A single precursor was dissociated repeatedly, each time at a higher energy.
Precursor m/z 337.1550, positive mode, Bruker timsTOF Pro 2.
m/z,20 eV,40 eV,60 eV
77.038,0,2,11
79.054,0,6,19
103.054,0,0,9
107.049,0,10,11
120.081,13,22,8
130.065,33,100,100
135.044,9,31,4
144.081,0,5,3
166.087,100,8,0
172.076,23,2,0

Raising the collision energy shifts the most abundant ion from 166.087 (C9H12NO2+) to 130.065 (C9H8N+).
How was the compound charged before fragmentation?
[M+H]+
Major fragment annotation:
172.076 C11H10NO+, 166.087 C9H12NO2+, 135.044 C8H7O2+, 130.065 C9H8N+, 120.081 C8H10N+, 107.049 C7H7O+, 79.054 C6H7+, 77.038 C6H5+
What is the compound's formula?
C20H20N2O3
Structure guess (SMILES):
CN(C(=O)CCc1ccc2[nH]ccc2c1)C(C(=O)O)c1ccccc1
